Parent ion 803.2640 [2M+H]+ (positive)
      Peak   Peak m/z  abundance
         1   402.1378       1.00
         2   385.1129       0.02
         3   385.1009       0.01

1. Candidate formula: C22H16FN5O2
2. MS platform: Bruker timsTOF Pro 2
3. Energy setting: 40 eV
4. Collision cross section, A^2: 272.4
